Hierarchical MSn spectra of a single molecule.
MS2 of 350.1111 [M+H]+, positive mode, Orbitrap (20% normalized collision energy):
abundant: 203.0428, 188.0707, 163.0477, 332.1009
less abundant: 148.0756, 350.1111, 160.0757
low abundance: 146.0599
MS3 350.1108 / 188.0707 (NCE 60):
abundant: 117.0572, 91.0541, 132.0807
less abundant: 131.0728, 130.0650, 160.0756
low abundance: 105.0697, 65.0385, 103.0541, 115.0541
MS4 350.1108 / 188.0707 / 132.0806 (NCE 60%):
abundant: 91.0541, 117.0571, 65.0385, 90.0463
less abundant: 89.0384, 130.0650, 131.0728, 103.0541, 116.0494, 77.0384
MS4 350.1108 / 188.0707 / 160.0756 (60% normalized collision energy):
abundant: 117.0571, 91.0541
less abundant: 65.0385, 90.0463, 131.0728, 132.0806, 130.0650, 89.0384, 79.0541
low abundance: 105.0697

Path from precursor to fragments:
C17H15F3N3O2+, minus C6H5F3N2 gives C11H10NO2+, minus C2O2 gives C9H10N+
C17H15F3N3O2+, minus C6H5F3N2 gives C11H10NO2+, minus CO gives C10H10NO+
Composition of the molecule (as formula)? C17H14F3N3O2
What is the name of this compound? EiM08-38356
What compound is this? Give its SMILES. c1ccc(OCC(=O)Nc2ccc(C(F)(F)F)cn2)c2ccn(C)c12
